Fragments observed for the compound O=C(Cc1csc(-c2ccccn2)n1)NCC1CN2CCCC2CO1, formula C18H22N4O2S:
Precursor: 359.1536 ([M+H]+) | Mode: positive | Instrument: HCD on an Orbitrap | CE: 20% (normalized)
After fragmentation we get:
138.0912(2) [C8H12NO+]
140.1068(7) [C8H14NO+]
157.1333(41) [C8H17N2O+]
203.0271(44) [C10H7N2OS+]
205.0429(3) [C10H9N2OS+]
359.1528(100) [C18H23N4O2S+]
